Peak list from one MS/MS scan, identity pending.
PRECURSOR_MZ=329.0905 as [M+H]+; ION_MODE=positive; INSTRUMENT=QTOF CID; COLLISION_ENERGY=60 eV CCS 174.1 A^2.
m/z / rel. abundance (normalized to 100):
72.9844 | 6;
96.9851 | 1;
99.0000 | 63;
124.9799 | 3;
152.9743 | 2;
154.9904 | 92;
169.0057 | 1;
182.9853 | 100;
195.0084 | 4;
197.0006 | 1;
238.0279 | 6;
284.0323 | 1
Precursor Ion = C14H18ClN2O5+
Fragments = 238.0279 C11H9ClNO3+; 182.9853 C8H4ClO3+; 154.9904 C7H4ClO2+; 99.0000 C5H4Cl+
Formula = C14H17ClN2O5
Rdbe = 7
Smiles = c1c(C(=O)N(CCN(C)C)CC(=O)O)cc(Cl)c2c1OCO2
